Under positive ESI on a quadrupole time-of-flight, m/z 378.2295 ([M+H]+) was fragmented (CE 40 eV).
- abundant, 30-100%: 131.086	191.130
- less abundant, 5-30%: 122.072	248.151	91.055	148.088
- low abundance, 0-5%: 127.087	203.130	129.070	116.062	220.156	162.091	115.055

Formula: C22H27N5O
Structure, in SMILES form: O=C1C(N2CCN(c3cnccn3)CC2)CCN1C1CCCc2ccccc21
